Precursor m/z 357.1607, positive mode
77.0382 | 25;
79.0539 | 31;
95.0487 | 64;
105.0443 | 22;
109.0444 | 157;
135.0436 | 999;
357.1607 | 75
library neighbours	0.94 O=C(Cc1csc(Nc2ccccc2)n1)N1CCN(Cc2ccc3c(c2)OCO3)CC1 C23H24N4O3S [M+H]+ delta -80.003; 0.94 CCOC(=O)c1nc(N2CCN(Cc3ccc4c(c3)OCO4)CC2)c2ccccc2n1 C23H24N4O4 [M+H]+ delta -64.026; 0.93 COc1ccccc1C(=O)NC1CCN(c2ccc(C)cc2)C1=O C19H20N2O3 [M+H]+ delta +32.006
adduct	[M+H]+
candidate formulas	C20H21FN2O3 (-0.6 ppm), C10H19F3N8O3 (+0.6 ppm), C21H25O3P (-2.0 ppm), C14H22FN6O2P (+2.3 ppm), C14H27Cl2FN4O (-3.3 ppm); 34 CHNOPSFCl formulas within 5 ppm
formula	C20H21FN2O3
precursor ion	C20H22FN2O3+
fragments	135.0436 C8H7O2+; 109.0444 C7H6F+; 95.0487 C6H7O+; 79.0539 C6H7+
smiles	c1ccc(C(=O)NCC2CC(=O)N(Cc3ccc(F)cc3)C2)c(OC)c1
instrument	Orbitrap ID-X
collision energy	merged NCE 20/30/60
